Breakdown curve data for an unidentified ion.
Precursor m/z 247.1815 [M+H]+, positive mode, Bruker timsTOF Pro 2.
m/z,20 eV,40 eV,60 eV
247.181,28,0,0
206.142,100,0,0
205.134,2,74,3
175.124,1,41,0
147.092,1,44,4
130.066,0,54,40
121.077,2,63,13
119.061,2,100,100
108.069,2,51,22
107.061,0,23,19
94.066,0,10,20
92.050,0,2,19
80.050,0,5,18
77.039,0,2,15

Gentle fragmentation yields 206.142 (C12H18N2O+) as the main ion, while stronger fragmentation makes 119.061 (C7H7N2+) the main ion.
Fragment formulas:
206.142 C12H18N2O+, 205.134 C12H17N2O+, 175.124 C11H15N2+, 147.092 C9H11N2+, 130.066 C9H8N+, 121.077 C7H9N2+, 119.061 C7H7N2+, 108.069 C6H8N2+
Suggest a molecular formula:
C15H22N2O
Elucidated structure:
C=CCNc1ccccc1N1CCC(CO)CC1
